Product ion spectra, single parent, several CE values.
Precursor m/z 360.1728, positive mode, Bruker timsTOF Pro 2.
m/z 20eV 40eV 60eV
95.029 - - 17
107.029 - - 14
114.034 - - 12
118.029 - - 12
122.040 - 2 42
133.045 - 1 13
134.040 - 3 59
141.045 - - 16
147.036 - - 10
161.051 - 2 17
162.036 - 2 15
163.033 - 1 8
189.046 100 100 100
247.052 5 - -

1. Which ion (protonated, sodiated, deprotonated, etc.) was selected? [M+H]+
2. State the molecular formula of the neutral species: C19H22FN3O3
3. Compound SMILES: O=C(COC(=O)c1cnn(-c2ccccc2F)c1)NC1CCCCCC1
